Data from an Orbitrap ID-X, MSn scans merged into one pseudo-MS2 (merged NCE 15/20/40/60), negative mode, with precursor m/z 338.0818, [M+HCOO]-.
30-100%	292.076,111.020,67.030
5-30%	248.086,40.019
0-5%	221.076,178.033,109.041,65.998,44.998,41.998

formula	C13H15N3O3S
smiles	CCc1ccc(C(=O)NCCn2cnc(C(=O)O)c2)s1
